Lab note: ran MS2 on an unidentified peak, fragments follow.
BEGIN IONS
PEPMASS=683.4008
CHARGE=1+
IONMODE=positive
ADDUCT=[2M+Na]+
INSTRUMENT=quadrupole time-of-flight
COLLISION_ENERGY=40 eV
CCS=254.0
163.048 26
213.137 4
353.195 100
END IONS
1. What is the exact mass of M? 330.2056
2. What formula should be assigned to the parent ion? C36H52N8NaO4+
3. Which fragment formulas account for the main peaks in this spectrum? 353.195 C18H26N4NaO2+, 213.137 C12H18N2Na+, 163.048 C6H8N2NaO2+
4. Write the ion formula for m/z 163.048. C6H8N2NaO2+
5. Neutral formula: C18H26N4O2
6. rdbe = 8
7. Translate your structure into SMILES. CCC1CN(C)c2ccccc2CN1C(=O)NC1CCN(C)C1=O
